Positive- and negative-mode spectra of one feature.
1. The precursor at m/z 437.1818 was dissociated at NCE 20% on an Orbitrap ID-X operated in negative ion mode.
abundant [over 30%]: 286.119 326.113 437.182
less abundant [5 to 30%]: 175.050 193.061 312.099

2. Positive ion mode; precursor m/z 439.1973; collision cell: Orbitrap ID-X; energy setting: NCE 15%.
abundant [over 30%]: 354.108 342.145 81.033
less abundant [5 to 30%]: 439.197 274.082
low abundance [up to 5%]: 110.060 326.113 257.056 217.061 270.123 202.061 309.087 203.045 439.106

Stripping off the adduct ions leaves 438.1891 from 437.1818 as [M-H]-; 438.1900 from 439.1973 as [M+H]+.
{"formula": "C23H26N4O5", "fragments": "from the [M-H]- precursor, 326.113 C17H16N3O4-; 312.099 C16H14N3O4-; 286.119 C15H16N3O3-", "smiles": "O=C(CCn1c(=O)c2ccccc2n(CC(=O)NC2CCCC2)c1=O)NCc1ccco1"}
